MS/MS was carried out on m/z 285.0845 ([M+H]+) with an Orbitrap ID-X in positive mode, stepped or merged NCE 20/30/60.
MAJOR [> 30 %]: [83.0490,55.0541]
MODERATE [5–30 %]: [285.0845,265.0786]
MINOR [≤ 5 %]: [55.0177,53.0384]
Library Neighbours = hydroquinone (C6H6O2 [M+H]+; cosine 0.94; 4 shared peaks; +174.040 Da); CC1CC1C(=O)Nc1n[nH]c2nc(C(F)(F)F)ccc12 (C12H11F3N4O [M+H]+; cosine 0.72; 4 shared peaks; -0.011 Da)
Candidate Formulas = C13H11F3N2O2 (-0.1 ppm), C10H15ClF6 (+2.0 ppm), C9H18FN2O3PS (+4.4 ppm); 22 CHNOPSFCl formulas within 5 ppm
Formula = C13H11F3N2O2
Fragments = 265.0786 C13H11F2N2O2+; 55.0541 C4H7+
Neutral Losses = FH (hydrogen fluoride) to 265.0786
Smiles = c1cccc(-c2noc(C3CC3C)n2)c1OC(F)(F)F
